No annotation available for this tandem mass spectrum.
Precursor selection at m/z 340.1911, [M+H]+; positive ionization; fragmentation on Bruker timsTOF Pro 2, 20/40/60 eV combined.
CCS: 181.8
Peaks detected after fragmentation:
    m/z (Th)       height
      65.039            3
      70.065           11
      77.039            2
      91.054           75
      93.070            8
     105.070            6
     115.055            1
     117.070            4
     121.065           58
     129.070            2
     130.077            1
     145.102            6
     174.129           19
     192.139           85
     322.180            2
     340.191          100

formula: C21H25NO3
smiles: COc1ccccc1CC(=O)N1CCC(c2ccccc2)C(CO)C1
name: 1-[(3R,4R)-3-(hydroxymethyl)-4-phenylpiperidin-1-yl]-2-(2-methoxyphenyl)ethan-1-one
